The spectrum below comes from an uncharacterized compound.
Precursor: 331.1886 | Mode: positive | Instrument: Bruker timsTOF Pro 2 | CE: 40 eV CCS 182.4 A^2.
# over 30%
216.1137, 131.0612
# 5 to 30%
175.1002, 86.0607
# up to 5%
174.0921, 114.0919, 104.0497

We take [M+H]+, so the intact neutral weighs 331.1886 - 1.0073 = 330.1813 Da.
10 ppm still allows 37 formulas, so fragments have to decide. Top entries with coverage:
C13H23FN6O3 -0.7 ppm, 100%
C16H22N6O2 +2.7 ppm, 100%
C11H22F4N6O +6.7 ppm, 98%
C11H20F2N10 -8.2 ppm, 90%
Equal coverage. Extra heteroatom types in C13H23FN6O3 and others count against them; C16H22N6O2 stands (+2.7 ppm, RDBE 9).
Observed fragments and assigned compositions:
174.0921 C11H12NO+, loss of C5H11N5O
131.0612 C8H7N2+, loss of C8H16N4O2
114.0919 C6H12NO+, loss of C10H11N5O
86.0607 C4H8NO+, loss of C12H15N5O
Bond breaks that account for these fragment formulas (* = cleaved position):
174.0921 *CCN(C)C(=O)Cc1ccc(*)cc1
114.0919 *CCN1CCOCC1
86.0607 *N1CCOCC1
So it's CN(CCN1CCOCC1)C(=O)Cc1ccc(-n2cnnn2)cc1, which fits C16H22N6O2.
